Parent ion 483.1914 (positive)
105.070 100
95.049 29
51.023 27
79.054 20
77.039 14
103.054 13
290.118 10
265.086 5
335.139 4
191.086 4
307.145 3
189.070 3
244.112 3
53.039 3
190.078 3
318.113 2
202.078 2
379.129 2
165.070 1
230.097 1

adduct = [M+H]+
formula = C29H26N2O5
fragments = 105.070 C8H9+, 79.054 C6H7+, 51.023 C4H3+
diagnostic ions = 77.039 = phenyl
rdbe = 18
smiles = Cc1noc(-c2ccc(-c3ccc(C4(C(=O)O)CC4)cc3)cc2)c1NC(=O)OC(C)c1ccccc1
instrument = Orbitrap ID-X, MSn scans merged into one pseudo-MS2
collision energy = merged NCE 20/30/40/60
